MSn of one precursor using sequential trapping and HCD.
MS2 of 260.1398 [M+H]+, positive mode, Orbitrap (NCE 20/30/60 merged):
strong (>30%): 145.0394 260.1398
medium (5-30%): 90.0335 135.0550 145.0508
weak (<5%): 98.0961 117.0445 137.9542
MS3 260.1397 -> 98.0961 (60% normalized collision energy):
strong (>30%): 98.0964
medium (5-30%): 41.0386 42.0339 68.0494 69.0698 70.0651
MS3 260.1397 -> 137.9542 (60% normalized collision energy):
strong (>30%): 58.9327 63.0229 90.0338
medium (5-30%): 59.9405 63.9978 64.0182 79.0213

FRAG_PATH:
C14H18N3O2+ -(C8H6N2O2)-> C6H12N+
1. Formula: C14H17N3O2
2. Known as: methanone,[4-(hydroxymethyl)-1-piperidinyl]-1h-indazol-5-yl-
3. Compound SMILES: O=C(c1ccc2[nH]ncc2c1)N1CCC(CO)CC1
